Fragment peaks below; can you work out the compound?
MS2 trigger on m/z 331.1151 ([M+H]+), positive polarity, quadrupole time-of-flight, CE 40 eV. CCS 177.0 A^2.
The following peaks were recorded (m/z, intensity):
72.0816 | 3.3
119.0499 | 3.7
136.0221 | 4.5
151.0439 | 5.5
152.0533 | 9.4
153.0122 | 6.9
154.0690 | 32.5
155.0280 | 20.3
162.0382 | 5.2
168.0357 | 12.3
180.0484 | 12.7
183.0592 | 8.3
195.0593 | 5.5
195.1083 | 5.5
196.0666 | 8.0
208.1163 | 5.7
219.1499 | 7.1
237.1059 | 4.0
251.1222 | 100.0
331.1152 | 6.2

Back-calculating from [M+H]+, 331.1151 - 1.0073 yields a neutral mass of 330.1078 Da.
69 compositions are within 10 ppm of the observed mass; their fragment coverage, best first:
C12H16F2N6OS +1.2 ppm, 100%
C14H22N2O3S2 +1.9 ppm, 100%
C9H17F3N6O2S -2.3 ppm, 96%
C10H21F2N4O2PS -3.8 ppm, 96%
Tie-break: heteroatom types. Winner C14H22N2O3S2 (+1.9 ppm, RDBE 5); runner-up C12H16F2N6OS needs more element kinds.
Identify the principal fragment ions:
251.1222 C13H19N2OS+, loss of CH4O2S
196.0666 C9H12N2OS+, loss of C5H11O2S
183.0592 C8H11N2OS+, loss of C6H12O2S
180.0484 C9H10NOS+, loss of C5H13NO2S
168.0357 C7H8N2OS+, loss of C7H15O2S
155.0280 C6H7N2OS+, loss of C8H16O2S
154.0690 C8H12NS+, loss of C6H11NO3S
153.0122 C6H5N2OS+, loss of C8H18O2S
152.0533 C8H10NS+, loss of C6H13NO3S
Suggested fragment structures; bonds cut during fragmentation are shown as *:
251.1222 *C(C)(C)CNC(=O)c1scnc1C1CCCC1
196.0666 *NC(=O)c1scnc1C1CCCC1
183.0592 *c1ncsc1C(=O)NCC(*)(C)C
180.0484 *C(=O)c1scnc1C1CCCC1
The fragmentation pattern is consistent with CC(C)(CNC(=O)c1scnc1C1CCCC1)S(C)(=O)=O, formula C14H22N2O3S2.
Isomeric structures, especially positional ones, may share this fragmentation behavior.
